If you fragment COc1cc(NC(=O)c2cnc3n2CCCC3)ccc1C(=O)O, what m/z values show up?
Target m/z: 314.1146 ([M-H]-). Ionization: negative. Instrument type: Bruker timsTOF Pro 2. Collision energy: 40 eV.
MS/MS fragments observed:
Mass: 118.029; 121.077; 134.025; 211.088; 254.094; 270.125; 298.085; 314.116
Relative: 10; 86; 28; 11; 100; 16; 19; 10
CCS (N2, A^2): 179.5
